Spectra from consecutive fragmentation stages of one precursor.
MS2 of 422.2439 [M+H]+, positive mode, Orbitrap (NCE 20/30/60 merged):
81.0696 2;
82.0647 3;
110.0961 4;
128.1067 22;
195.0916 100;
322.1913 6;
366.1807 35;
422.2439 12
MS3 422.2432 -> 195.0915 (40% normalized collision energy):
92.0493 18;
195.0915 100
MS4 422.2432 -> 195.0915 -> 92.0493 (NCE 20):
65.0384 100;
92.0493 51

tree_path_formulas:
C25H32N3O3+ -(C12H21NO3)-> C13H11N2+ -(C7H5N)-> C6H6N+
Question: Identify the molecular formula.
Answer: C25H31N3O3
Question: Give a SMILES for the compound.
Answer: CC(C)(C)OC(=O)N1CCC(C(CO)n2c(-c3ccccc3)nc3ccccc32)CC1
